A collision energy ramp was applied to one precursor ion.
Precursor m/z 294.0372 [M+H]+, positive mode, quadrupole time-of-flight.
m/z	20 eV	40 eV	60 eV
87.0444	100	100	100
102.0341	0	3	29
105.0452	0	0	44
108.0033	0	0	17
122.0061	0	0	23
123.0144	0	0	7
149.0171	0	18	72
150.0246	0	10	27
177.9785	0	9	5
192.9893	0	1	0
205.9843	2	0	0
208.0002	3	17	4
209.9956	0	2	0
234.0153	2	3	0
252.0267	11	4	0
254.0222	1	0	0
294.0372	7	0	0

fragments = 252.0267 C10H10N3OS2+, 208.0002 C8H6N3S2+, 87.0444 C4H7O2+
formula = C12H11N3O2S2
smiles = CC(=O)OCCSc1nnc2sc3ccccc3n12
